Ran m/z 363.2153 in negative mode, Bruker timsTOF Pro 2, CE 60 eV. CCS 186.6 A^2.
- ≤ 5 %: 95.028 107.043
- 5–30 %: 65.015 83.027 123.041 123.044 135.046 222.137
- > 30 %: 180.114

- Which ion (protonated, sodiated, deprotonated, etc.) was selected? [M-H]-
- Which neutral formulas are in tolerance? C17H28N6O3 (+0.8 ppm), C17H36N2O2S2 (+2.1 ppm), C12H29ClN10O (+3.1 ppm), C18H37O3PS (+6.8 ppm); 33 CHNOPSFCl formulas within 10 ppm
- Predicted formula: C17H28N6O3
- Loss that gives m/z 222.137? C7H11NO2
- Report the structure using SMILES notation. CN(Cc1cc(=O)[nH]c(N)n1)C1CCN(C(=O)NCC2CCCCO2)C1
